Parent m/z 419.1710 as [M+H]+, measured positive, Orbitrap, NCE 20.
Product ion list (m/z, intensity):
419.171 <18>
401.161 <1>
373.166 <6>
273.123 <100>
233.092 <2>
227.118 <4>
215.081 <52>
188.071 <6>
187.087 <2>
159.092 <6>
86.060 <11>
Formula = C23H22N4O4
Class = Organic acids and derivatives > Carboxylic acids and derivatives
Smiles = O=C(CCCn1cnc2ccccc2c1=O)NC(Cc1c[nH]c2ccccc12)C(=O)O
